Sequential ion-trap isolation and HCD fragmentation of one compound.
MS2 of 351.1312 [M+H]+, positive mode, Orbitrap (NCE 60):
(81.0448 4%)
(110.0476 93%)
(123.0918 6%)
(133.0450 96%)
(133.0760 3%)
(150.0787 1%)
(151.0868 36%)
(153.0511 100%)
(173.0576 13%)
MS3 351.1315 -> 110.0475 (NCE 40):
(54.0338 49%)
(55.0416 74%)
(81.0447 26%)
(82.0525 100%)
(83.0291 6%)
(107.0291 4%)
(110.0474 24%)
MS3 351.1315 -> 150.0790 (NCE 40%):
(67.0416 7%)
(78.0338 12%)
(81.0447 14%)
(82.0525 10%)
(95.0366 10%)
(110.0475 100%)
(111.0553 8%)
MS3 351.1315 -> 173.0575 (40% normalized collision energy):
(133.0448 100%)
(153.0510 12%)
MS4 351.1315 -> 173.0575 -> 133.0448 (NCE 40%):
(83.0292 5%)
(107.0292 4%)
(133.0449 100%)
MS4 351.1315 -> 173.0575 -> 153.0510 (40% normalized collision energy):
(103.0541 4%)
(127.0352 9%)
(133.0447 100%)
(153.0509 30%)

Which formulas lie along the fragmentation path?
C18H18F3N2O2+ -(C13H12F3O)-> C5H6N2O+
C18H18F3N2O2+ -(C10H8F3O)-> C8H10N2O+
C18H18F3N2O2+ -(C9H10N2O2)-> C9H8F3+ -(F2H2)-> C9H6F+
C18H18F3N2O2+ -(C9H10N2O2)-> C9H8F3+ -(FH)-> C9H7F2+
{"formula": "C18H17F3N2O2", "smiles": "CC1CN(C(=O)C(C)c2ccccc2C(F)(F)F)c2cccnc2O1"}
